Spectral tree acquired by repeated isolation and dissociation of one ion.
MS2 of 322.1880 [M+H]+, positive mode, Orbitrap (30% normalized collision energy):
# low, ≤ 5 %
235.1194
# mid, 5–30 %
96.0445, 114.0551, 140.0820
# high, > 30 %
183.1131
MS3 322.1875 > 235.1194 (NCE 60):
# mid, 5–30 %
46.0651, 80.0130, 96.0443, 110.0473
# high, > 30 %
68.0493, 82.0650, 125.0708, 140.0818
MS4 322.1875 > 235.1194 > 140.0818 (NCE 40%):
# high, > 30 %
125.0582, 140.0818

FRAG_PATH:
C15H24N5O3+ -(C4H9NO)-> C11H15N4O2+ -(C5H5NO)-> C6H10N3O+
{"formula": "C15H23N5O3", "smiles": "CN(C)c1ccc(OC2CCN(C(=O)N3CCOCC3)C2)nn1"}
